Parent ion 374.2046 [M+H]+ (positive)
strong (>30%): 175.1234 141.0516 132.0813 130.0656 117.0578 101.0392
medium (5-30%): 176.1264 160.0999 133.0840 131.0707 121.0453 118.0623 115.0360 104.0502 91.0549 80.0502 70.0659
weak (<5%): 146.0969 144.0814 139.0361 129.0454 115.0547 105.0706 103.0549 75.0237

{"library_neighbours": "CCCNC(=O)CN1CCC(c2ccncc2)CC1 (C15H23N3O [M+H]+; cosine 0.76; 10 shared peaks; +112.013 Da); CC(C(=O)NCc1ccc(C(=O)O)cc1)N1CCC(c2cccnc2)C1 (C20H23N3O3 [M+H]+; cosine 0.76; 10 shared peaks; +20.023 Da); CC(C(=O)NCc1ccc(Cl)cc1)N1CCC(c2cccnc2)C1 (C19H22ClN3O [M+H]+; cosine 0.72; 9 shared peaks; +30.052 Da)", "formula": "C21H25F2N3O", "smiles": "CC(c1ccc(F)c(F)c1)N(C)C(=O)CN1CCC(c2ccncc2)CC1", "instrument": "Bruker timsTOF Pro 2", "collision_energy": "60 eV", "ccs": "199.4"}
